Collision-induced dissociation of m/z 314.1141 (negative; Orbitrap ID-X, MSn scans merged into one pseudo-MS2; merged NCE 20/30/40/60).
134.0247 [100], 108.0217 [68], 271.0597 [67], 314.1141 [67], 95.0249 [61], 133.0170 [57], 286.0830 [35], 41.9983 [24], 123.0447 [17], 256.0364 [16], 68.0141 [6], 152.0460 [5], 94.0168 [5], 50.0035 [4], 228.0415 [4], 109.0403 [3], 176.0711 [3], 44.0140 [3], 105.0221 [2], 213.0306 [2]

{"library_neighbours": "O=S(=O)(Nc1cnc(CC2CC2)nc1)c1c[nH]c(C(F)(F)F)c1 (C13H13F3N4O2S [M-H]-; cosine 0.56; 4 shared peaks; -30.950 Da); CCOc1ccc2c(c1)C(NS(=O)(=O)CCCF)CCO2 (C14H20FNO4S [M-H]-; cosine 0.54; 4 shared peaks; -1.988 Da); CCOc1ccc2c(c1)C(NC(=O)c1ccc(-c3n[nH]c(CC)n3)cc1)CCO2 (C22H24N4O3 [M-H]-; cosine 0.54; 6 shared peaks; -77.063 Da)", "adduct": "[M-H]-", "formula": "C16H17N3O4", "fragments": "286.0830 C14H12N3O4-; 271.0597 C13H9N3O4-; 108.0217 C6H4O2-; 95.0249 C4H3N2O-; 41.9983 CNO-", "smiles": "COc1ccc2c(c1)C(NC(=O)c1cnc(OC)nc1)CCO2", "name": "2-methoxy-N-[(4S)-6-methoxy-3,4-dihydro-2H-1-benzopyran-4-yl]pyrimidine-5-carboxamide"}
